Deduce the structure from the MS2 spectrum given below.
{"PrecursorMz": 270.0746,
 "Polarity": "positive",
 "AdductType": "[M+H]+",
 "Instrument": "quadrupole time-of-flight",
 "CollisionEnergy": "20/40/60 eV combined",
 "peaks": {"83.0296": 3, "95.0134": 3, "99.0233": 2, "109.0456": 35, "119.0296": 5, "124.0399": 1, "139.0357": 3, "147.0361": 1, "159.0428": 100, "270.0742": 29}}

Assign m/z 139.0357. C8H5F2+. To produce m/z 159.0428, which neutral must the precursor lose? C5H5NO2. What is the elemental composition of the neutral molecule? C13H10F3NO2. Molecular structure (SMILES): c1cc(C(F)(F)F)ccc1CNC(=O)c1ccco1.
